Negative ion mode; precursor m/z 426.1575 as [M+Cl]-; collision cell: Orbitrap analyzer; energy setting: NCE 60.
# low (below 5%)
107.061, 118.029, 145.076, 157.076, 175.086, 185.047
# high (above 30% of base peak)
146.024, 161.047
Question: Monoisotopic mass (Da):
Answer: 391.1896
Question: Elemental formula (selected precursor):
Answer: C23H25ClN3O3-
Question: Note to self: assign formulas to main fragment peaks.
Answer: 175.086 C10H11N2O-; 157.076 C10H9N2-
Question: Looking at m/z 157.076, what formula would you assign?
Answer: C10H9N2-
Question: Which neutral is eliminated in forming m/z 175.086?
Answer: C13H14ClNO2
Question: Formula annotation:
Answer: C23H25N3O3
Question: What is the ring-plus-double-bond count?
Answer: 13
Question: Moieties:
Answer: amide; methoxy; benzene ring
Question: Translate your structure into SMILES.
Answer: CCC1=Nc2ccccc2N=C(NC(=O)C2CC2)C1c1ccc(OC)c(OC)c1
